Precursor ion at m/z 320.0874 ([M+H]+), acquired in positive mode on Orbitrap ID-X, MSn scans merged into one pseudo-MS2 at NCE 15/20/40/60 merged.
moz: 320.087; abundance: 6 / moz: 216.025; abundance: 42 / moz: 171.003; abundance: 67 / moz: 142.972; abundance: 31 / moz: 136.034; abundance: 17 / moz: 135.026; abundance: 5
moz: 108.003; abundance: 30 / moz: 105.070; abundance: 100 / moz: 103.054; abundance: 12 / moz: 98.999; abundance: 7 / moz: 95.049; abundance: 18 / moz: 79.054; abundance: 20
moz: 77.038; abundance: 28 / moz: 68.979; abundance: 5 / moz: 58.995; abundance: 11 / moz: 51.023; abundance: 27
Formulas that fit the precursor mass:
C17H18ClNOS (+1.1 ppm), C9H13F4N3O5 (+3.1 ppm), C9H16F3N3O4S (-3.9 ppm), C7H10F5N7O2 (-4.7 ppm); 30 CHNOPSFCl formulas within 5 ppm
Best-fit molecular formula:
C17H18ClNOS
Note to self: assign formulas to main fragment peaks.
216.025 C9H11ClNOS+; 171.003 C8H8ClS+; 142.972 C6H4ClS+; 136.034 C8H8S+; 108.003 C6H4S+; 105.070 C8H9+; 79.054 C6H7+; 77.038 C6H5+
Proposed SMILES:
CC(Sc1ccc(Cl)cc1)C(=O)NC(C)c1ccccc1
